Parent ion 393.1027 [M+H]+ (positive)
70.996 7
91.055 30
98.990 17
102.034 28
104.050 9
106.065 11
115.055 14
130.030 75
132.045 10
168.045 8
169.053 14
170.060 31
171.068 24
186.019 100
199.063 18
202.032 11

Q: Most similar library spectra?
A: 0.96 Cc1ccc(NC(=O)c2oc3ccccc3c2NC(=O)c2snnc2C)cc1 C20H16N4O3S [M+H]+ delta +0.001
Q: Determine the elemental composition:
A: C20H16N4O3S
Q: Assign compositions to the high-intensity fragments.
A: 186.019 C10H4NO3+, 130.030 C8H4NO+, 91.055 C7H7+
Q: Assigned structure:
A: Cc1cccc(NC(=O)c2oc3ccccc3c2NC(=O)c2snnc2C)c1
Q: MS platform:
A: Bruker timsTOF Pro 2
Q: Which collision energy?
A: 60 eV
